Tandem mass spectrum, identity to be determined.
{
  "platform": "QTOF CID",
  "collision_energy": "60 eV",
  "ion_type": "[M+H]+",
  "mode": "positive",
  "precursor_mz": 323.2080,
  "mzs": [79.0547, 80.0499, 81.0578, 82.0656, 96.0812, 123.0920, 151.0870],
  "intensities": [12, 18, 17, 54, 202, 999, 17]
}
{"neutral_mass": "322.2005", "precursor_ion": "C16H27N4O3+", "fragments": "123.0920 C7H11N2+, 96.0812 C6H10N+, 82.0656 C5H8N+", "formula": "C16H26N4O3", "rdbe": "6", "groups": "amide; alcohol; piperidine; pyrazole", "smiles": "c1(C)nn(C)c(C)c1CC(=O)N1CCCC(O)(CC(=O)NC)C1"}
